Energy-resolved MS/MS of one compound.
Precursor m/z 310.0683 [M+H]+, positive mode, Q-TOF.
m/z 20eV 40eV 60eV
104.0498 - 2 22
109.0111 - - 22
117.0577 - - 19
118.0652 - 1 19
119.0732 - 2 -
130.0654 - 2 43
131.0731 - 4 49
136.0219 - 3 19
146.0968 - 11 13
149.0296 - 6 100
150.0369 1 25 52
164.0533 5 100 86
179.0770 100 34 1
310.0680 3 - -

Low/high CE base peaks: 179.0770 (C10H13NS+) / 149.0296 (C8H7NS+).
Assigned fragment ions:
179.0770 C10H13NS+; 164.0533 C9H10NS+; 150.0369 C8H8NS+; 149.0296 C8H7NS+; 146.0968 C10H12N+; 136.0219 C7H6NS+; 118.0652 C8H8N+; 117.0577 C8H7N+
Top-ranked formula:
C13H15N3O2S2
SMILES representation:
CC1Sc2ccccc2N(S(=O)(=O)c2c[nH]cn2)C1C
